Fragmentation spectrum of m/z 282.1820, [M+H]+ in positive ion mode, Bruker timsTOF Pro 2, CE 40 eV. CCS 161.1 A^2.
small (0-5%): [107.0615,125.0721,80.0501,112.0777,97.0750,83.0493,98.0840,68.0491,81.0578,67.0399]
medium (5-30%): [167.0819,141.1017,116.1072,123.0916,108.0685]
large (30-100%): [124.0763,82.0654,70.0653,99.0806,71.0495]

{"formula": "C14H23N3O3", "smiles": "CCOC1CC(NC(=O)NCCc2c(C)noc2C)C1"}
